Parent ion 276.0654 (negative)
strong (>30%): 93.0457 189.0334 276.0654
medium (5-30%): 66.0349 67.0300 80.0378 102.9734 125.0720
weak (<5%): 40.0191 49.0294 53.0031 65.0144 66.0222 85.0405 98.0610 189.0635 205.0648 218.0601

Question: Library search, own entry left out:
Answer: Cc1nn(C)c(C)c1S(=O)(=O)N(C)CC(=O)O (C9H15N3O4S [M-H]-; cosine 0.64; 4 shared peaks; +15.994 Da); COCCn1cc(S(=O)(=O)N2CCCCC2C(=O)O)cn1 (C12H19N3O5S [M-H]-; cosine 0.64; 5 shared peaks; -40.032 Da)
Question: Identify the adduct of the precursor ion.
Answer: [M-H]-
Question: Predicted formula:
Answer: C9H15N3O5S
Question: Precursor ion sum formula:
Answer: C9H14N3O5S-
Question: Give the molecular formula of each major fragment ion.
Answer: 189.0334 C6H9N2O3S-, 125.0720 C6H9N2O-, 93.0457 C5H5N2-, 67.0300 C3H3N2-, 66.0349 C4H4N-
Question: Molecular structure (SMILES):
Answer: COCCn1cc(S(=O)(=O)N(C)CC(=O)O)cn1
Question: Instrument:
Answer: Orbitrap ID-X, MSn scans merged into one pseudo-MS2
Question: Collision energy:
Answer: NCE 20/30/40/60 merged
